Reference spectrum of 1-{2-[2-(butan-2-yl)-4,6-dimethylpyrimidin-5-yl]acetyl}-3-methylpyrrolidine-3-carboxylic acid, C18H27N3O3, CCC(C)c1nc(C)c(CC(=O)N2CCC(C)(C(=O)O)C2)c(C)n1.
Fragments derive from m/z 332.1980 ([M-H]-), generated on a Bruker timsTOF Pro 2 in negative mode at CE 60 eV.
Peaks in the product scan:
strong (>30%): 128.0719 173.0728 177.1401
medium (5-30%): 147.0930 149.1087 174.0804
weak (<5%): 175.0889
